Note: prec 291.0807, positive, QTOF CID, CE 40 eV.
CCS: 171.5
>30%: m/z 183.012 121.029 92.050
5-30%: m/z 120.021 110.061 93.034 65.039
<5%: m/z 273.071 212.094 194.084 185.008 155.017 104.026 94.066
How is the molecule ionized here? [M+H]+. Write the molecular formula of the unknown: C14H14N2O3S. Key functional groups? amide, benzene ring, pyridine. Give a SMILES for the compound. Cc1cccc(NC(=O)c2ccc(S(C)(=O)=O)cc2)n1.
